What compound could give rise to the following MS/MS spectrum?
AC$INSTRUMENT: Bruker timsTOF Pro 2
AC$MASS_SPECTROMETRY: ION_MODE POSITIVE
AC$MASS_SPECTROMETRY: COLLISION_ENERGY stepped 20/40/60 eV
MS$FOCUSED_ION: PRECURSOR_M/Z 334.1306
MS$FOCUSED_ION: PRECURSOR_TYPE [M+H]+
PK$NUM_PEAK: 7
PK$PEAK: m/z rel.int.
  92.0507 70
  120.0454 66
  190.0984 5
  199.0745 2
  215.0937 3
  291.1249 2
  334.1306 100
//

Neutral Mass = 333.1226
Precursor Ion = C18H16N5O2+
Fragments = 92.0507 C6H6N+
Formula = C18H15N5O2
Rdbe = 14
Groups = benzene ring, pyridine, imidazole
Smiles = Cc1ncccc1-c1nc(-c2cccc(-n3c(C)c[nH]c3=O)c2)no1
